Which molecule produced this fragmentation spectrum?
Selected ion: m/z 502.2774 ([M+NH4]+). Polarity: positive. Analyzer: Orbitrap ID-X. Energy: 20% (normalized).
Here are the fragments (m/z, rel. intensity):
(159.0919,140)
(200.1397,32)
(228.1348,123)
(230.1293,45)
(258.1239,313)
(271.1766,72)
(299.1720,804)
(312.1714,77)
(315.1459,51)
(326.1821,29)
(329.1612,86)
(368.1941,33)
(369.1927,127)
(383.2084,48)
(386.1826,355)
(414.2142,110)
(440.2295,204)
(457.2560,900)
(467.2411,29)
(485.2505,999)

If [M+NH4]+ is correct, the neutral compound is 502.2774 - 18.0338 = 484.2436 Da.
Note: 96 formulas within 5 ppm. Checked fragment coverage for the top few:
C15H34FN10O5P +0.1 ppm, 93%
C23H38FN4O2PS -0.3 ppm, 98%
C24H32N6O5 +0.3 ppm, 99%
C22H34F2N6O2S +0.8 ppm, 98%
Fragment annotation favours C24H32N6O5, with a +0.3 ppm error and RDBE of 12.
Observed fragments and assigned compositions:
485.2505 C24H33N6O5+, loss of ammonia from the adduct (H3N)
457.2560 C23H33N6O4+, loss of formamide (or NH3 + CO) (CH3NO)
368.1941 C16H26N5O5+, loss of C8H10N2
159.0919 C10H11N2+, loss of C14H25N5O5; tryptophan immonium
Proposed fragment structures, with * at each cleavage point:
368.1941 *CC1NC(=O)C(C)NC(=O)CNC(=O)C(C(C)C)NC(=O)C(C)NC1=O
State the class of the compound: Organic acids and derivatives > Carboxylic acids and derivatives > Amino acids, peptides, and analogues
Record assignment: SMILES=CC1NC(=O)CNC(=O)C(C(C)C)NC(=O)C(C)NC(=O)C(Cc2c[nH]c3ccccc23)NC1=O; formula=C24H32N6O5
